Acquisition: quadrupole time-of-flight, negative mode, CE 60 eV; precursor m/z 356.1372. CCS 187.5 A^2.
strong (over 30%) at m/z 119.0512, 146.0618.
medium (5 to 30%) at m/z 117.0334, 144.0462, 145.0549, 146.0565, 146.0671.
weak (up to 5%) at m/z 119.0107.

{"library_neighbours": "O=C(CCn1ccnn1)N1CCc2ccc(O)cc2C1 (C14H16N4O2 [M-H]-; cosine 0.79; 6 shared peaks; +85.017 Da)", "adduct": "[M+HCOO]-", "formula": "C16H17N5O2", "fragments": "146.0618 C9H8NO-; 144.0462 C9H6NO-; 119.0512 C8H7O-; 117.0334 C8H5O-", "groups": "urea, benzene ring, furan", "smiles": "O=C(NCc1cc2ccccc2o1)NCc1nnc2n1CCC2"}
